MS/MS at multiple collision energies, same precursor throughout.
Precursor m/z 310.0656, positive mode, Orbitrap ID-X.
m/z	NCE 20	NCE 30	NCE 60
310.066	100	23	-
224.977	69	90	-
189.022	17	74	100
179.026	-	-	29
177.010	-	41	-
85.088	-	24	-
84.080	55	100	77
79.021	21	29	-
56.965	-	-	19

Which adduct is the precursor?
[M+H]+
Which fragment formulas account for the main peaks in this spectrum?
224.977 C10H6ClO2S+, 85.088 C5H11N+, 84.080 C5H10N+
So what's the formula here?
C15H16ClNO2S
Which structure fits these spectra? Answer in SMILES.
O=S(=O)(c1ccc(Cl)c2ccccc12)N1CCCCC1
